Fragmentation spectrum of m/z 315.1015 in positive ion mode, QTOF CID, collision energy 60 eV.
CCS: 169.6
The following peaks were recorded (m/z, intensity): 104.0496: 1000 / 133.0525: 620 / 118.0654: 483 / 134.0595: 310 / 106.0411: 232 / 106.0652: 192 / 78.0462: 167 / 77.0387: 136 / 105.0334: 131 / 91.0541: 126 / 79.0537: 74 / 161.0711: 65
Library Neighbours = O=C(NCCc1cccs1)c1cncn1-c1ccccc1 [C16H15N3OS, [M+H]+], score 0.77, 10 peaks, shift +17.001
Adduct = [M+H]+
Neutral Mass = 314.0936
Candidate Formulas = C13H18N2O5S (+1.8 ppm), C10H17ClF2N4O3 (-4.8 ppm), C13H21ClF2O2S (+7.4 ppm), C19H13F3O (+7.6 ppm); 62 CHNOPSFCl formulas within 10 ppm
Formula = C13H18N2O5S
Diagnostic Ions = 105.0334 = benzoyl, 77.0387 = phenyl
Rdbe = 6
Smiles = COC(=O)C(C)NC(=O)c1cc(C)ccc1NS(C)(=O)=O
Name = methyl (2S)-2-[(2-methanesulfonamido-5-methylphenyl)formamido]propanoate
